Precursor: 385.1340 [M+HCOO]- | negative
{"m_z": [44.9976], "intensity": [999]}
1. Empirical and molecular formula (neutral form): C18H20N4OS
2. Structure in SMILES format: Cn1cc(-c2ccc(CCNC(=O)NCc3ccccc3)s2)cn1
3. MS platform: Orbitrap ID-X
4. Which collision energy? 15% (normalized)
